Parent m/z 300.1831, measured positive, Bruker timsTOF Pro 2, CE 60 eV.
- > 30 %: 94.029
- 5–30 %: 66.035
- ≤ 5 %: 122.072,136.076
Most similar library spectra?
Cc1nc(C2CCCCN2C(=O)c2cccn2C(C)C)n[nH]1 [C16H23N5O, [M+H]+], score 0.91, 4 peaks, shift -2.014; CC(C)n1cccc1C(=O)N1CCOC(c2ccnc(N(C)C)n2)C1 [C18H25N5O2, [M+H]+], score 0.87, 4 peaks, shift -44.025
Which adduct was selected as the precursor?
[M+H]+
Neutral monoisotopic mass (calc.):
299.1746
Which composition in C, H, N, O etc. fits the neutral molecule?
C16H21N5O
2D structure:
n1cccnc1N1CCN(C(=O)c2cccn2C(C)C)CC1
